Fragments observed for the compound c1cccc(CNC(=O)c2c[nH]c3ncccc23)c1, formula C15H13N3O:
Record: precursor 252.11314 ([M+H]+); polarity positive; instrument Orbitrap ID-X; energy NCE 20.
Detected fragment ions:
119.06003 = 3; 147.05496 = 11; 252.11325 = 100
